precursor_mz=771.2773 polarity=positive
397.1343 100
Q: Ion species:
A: [2M+Na]+
Q: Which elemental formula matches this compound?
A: C20H20F2N2O3
Q: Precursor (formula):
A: C40H40F4N4NaO6+
Q: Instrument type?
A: Bruker timsTOF Pro 2
Q: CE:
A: 20 eV
Q: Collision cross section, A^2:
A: 270.8
